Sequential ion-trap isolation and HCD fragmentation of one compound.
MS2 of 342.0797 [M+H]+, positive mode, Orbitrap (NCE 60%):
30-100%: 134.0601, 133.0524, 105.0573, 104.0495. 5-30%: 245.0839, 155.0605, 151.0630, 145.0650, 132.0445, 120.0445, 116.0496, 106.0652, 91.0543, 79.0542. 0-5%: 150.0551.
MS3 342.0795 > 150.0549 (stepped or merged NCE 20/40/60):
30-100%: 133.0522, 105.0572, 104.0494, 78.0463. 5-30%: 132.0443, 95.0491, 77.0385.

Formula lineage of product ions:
C18H16NO4S+ -(C10H8O2S)-> C8H8NO2+
1. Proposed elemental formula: C18H15NO4S
2. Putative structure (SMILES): CN(c1ccccc1C(=O)O)S(=O)(=O)c1cccc2ccccc12
3. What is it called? 2-[methyl(1-naphthylsulfonyl)amino]benzoic acid
